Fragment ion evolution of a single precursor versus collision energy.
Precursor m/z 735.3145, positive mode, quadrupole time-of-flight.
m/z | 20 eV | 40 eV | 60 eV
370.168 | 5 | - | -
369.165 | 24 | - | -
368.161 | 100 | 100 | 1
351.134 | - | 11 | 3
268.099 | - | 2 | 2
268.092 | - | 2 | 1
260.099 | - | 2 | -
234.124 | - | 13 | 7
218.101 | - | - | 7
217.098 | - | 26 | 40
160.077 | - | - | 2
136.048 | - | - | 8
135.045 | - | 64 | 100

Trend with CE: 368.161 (C20H22N3O4+) dominant early, 135.045 (C8H7O2+) dominant late.
1. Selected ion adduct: [2M+H]+
2. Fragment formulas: 368.161 C20H22N3O4+, 351.134 C20H19N2O4+, 234.124 C12H16N3O2+, 217.098 C12H13N2O2+, 135.045 C8H7O2+
3. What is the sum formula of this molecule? C20H21N3O4
4. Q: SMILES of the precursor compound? Cc1ccc(O)c(C(=O)NCc2ccc(C(=O)N3CCNC(=O)C3)cc2)c1
